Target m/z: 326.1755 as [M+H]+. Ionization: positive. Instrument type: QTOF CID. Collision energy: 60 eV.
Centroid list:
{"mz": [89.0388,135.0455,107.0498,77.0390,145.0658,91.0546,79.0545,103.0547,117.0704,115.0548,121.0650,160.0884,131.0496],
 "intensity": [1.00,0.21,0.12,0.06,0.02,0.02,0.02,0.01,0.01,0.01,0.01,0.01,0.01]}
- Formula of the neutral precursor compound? C20H23NO3
- SMILES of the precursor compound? COc1ccc2c(c1)C(C)CN(C(=O)c1cccc(CO)c1)CC2
